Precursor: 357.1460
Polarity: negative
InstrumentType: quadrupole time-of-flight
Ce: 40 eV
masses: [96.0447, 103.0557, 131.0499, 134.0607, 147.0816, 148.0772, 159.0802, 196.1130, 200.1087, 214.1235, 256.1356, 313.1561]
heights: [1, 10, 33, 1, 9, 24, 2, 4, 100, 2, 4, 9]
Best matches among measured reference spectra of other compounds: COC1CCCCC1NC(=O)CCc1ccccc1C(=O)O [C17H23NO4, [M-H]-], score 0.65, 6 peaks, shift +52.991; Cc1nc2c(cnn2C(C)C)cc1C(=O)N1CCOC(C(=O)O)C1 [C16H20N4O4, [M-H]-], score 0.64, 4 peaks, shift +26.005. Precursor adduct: [M-H]-. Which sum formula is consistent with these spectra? C19H22N2O5. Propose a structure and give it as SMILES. Cc1cc(C2(NC(=O)CCc3ccccc3C(=O)O)CCOCC2)on1.
